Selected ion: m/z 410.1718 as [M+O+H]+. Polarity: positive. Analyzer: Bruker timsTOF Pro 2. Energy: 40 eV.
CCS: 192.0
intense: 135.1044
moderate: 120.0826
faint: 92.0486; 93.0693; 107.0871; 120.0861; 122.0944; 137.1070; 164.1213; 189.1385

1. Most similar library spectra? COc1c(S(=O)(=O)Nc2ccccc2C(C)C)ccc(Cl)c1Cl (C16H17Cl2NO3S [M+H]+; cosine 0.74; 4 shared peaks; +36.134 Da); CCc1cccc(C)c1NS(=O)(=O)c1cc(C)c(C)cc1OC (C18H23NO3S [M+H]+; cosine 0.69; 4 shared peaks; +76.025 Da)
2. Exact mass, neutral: 393.1698
3. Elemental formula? C17H26F3N3O2S
4. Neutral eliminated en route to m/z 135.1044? C8H14F3N2O3S
5. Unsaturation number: 5
6. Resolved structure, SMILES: C(N(C1CCN(Cc2cccc(C(C)C)n2)CC1)S(C)(=O)=O)C(F)(F)F
7. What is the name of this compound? N-(1-{[6-(propan-2-yl)pyridin-2-yl]methyl}piperidin-4-yl)-N-(2,2,2-trifluoroethyl)methanesulfonamide
